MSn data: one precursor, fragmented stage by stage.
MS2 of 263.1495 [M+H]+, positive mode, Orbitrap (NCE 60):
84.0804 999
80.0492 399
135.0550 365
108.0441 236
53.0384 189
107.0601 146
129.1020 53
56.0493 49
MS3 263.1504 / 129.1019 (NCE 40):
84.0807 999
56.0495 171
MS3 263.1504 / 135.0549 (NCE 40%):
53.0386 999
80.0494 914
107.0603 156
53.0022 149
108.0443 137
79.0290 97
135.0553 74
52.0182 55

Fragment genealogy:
C13H19N4O2+, minus C7H6N2O gives C6H13N2O+
C13H19N4O2+, minus C6H12N2O gives C7H7N2O+
Formula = C13H18N4O2
Smiles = CCc1ncncc1C(=O)NC1CCCCNC1=O
